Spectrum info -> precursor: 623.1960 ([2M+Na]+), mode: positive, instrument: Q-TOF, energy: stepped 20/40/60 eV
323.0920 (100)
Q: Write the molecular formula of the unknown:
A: C15H13FN4O2
Q: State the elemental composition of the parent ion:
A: C30H26F2N8NaO4+
